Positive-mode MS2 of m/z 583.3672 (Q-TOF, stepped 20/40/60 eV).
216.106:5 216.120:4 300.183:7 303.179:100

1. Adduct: [2M+Na]+
2. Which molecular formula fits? C14H24N4O2
